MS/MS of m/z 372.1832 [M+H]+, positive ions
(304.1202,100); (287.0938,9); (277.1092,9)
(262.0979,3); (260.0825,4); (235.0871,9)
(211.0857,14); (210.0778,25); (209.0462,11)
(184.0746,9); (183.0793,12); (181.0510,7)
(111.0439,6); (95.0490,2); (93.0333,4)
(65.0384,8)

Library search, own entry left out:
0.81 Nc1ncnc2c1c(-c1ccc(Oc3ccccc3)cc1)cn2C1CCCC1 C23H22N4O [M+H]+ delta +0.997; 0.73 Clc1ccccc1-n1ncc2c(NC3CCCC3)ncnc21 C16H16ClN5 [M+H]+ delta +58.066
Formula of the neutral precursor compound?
C22H21N5O
Fragment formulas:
304.1202 C17H14N5O+, 287.0938 C17H11N4O+, 277.1092 C16H13N4O+, 260.0825 C16H10N3O+, 210.0778 C11H8N5+, 209.0462 C11H5N4O+, 93.0333 C6H5O+, 65.0384 C5H5+
What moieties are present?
benzene ring; pyrazole; pyrimidine
Connectivity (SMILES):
C1CCC(n2nc(-c3ccc(Oc4ccccc4)cc3)c3c(N)ncnc32)C1
Instrument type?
Orbitrap ID-X
CE:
60% (normalized)
